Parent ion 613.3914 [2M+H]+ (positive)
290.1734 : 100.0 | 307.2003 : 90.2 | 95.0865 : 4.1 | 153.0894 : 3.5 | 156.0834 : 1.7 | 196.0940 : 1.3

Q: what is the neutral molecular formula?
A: C15H25F3N2O
Q: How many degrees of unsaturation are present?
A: 3
Q: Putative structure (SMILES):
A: FC(F)(F)C(CC)(CC)CNC(=O)C1CC2CC(N)C2C1
Q: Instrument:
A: Bruker timsTOF Pro 2
Q: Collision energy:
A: 20/40/60 eV combined
Q: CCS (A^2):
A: 247.0
